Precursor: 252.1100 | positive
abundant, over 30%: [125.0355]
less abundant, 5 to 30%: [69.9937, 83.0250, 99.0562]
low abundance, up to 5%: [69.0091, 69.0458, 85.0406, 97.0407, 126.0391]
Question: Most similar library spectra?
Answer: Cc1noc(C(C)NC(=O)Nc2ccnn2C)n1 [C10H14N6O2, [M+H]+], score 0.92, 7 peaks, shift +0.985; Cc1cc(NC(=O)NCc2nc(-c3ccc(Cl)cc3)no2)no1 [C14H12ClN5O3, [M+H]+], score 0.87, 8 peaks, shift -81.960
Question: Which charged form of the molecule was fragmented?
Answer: [M+H]+
Question: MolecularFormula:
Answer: C10H13N5O3
Question: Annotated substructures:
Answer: urea
Question: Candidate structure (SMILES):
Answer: Cc1noc(C(C)NC(=O)Nc2cc(C)on2)n1
Question: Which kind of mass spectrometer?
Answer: Bruker timsTOF Pro 2
Question: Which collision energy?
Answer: 40 eV
